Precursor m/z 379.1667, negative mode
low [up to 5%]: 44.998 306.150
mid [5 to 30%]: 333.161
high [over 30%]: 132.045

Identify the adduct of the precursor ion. [M+HCOO]-. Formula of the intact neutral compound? C21H22N2O2. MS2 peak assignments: 333.161 C21H21N2O2-; 132.045 C8H6NO-. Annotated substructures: amide; nitrile; benzene ring. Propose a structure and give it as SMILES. N#CCc1ccc(OCc2cccc(NC(=O)C3CCCC3)c2)cc1. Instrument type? Orbitrap ID-X. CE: 20% (normalized).
